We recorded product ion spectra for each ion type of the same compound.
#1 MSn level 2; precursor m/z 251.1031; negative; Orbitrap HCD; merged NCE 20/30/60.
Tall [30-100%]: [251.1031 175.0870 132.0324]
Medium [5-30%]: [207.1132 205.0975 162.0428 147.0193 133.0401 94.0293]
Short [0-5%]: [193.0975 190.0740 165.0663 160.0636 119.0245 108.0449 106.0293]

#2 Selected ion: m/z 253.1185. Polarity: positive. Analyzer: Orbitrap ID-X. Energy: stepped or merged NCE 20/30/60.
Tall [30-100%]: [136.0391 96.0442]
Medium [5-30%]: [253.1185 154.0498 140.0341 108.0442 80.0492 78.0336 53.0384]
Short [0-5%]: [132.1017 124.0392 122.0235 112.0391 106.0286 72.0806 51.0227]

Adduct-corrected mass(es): 252.1104 from 251.1031 as [M-H]-; 252.1112 from 253.1185 as [M+H]+.
So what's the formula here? C12H16N2O4
Fragment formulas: from the [M+H]+ precursor, 136.0391 C7H6NO2+, 96.0442 C5H6NO+, 80.0492 C5H6N+, 78.0336 C5H4N+, 53.0384 C4H5+
Tentative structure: CCCN(CC(=O)O)C(=O)c1cccnc1OC
